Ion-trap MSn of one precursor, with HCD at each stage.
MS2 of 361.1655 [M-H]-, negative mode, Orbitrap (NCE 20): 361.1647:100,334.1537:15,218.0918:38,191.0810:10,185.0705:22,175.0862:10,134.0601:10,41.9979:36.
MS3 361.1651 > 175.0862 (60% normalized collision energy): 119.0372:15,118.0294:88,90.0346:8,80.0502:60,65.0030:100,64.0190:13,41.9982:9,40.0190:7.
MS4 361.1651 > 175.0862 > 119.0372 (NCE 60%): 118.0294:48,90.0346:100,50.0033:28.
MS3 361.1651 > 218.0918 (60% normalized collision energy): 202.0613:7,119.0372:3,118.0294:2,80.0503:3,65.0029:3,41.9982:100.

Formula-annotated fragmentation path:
C21H21N4O2- -(C10H9N)-> C11H12N3O2-
So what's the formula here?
C21H22N4O2
Deduced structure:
Cc1noc2nc(C(C)C)cc(C(=O)NCCc3c[nH]c4ccccc34)c12
